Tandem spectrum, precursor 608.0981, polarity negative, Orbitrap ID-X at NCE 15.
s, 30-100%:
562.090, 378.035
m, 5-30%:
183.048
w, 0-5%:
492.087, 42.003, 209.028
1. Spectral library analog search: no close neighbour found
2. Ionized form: [M+HCOO]-
3. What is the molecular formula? C25H20F7NO4S
4. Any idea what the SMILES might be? CCS(=O)(=O)c1ccc(CC(=O)Nc2ccc(-c3ccc(C(O)(C(F)(F)F)C(F)(F)F)cc3F)cc2)cc1
